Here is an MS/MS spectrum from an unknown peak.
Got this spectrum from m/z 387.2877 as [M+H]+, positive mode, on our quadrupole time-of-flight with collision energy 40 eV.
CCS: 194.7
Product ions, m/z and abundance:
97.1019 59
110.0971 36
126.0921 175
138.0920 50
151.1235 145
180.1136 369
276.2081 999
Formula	C21H34N6O
Rdbe	8
Groups	tertiary amine, piperidine
Smiles	CCn1c(C)nnc1CN1CCCC(Cc2nc(C3CCCCCC3)no2)C1
Name	3-[(3-cycloheptyl-1,2,4-oxadiazol-5-yl)methyl]-1-[(4-ethyl-5-methyl-4H-1,2,4-triazol-3-yl)methyl]piperidine
